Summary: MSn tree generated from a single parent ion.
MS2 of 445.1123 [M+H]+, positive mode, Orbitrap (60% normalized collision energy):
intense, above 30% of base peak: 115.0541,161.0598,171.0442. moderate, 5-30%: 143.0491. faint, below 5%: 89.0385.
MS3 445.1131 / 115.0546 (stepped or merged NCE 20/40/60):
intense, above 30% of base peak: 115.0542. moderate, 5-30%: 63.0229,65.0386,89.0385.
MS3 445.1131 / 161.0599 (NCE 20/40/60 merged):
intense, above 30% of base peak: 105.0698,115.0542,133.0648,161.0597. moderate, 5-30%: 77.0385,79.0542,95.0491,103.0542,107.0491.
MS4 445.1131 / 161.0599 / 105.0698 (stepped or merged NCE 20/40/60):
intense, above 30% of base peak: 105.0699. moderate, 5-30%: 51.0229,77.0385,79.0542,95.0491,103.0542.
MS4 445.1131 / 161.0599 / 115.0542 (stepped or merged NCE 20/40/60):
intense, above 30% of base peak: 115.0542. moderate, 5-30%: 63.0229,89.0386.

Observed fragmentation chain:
C23H20ClF2N2O3+, minus C14H13ClF2N2O3 gives C9H7+
Assigned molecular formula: C23H19ClF2N2O3
What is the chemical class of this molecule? Benzoyl derivatives
Output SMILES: O=C(Nc1ccc(Cl)cc1)C1CN(C(=O)c2cccc(-c3ccco3)c2)CC(F)(F)C1
